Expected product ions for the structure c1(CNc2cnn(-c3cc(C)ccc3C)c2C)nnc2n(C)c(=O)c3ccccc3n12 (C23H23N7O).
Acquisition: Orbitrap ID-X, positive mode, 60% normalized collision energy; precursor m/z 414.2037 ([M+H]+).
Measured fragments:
201.077:999[C10H9N4O+] 214.134:859[C13H16N3+] 187.123:752[C12H15N2+] 93.044:596[C5H5N2+] 146.096:554 144.044:527 252.088:431 69.044:353 197.107:303[C13H13N2+] 105.069:289[C8H9+] 213.077:244[C11H9N4O+] 56.049:211 131.072:210 132.080:193 116.049:164 185.071:146
